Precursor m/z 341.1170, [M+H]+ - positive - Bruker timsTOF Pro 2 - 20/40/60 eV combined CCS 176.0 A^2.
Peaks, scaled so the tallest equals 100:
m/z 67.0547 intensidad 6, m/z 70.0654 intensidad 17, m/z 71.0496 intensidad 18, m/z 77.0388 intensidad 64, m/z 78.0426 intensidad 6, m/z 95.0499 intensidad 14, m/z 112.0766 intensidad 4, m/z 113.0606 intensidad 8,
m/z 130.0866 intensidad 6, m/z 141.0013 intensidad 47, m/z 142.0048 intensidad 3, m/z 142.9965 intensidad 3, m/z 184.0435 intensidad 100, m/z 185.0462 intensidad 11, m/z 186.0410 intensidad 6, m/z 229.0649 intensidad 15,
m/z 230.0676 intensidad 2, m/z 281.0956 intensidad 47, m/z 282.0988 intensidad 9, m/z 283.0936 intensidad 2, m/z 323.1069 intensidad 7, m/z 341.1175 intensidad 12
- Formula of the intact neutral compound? C15H20N2O5S
- Predicted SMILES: CC(NS(=O)(=O)c1ccccc1)C(=O)NC(CC(=O)O)C1CC1
